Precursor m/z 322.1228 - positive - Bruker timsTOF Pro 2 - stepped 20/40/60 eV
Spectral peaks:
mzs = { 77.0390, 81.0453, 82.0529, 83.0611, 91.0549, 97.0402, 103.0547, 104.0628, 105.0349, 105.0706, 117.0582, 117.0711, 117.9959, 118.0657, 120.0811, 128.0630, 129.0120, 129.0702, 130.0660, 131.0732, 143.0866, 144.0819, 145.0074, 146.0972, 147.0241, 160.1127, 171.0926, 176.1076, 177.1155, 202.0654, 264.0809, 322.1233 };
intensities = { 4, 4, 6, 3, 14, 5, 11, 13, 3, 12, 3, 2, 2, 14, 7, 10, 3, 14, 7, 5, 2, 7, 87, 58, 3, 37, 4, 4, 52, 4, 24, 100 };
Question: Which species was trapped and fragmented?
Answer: [M+H]+
Question: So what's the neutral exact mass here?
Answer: 321.1147
Question: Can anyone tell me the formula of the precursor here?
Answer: C15H20N3O3S+
Question: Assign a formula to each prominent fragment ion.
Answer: 177.1155 C11H15NO+; 146.0972 C10H12N+; 145.0074 C4H5N2O2S+
Question: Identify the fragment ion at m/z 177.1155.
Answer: C11H15NO+
Question: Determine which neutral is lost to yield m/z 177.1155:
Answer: C4H5N2O2S
Question: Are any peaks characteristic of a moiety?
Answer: 91.0549 = benzyl/tropylium
Question: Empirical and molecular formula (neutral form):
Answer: C15H19N3O3S
Question: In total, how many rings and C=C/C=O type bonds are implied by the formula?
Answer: 8
Question: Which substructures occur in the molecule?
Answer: sulfonamide; benzene ring; morpholine; pyrazole
Question: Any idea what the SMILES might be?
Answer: CC1COC(c2ccccc2)CN1S(=O)(=O)c1cnn(C)c1
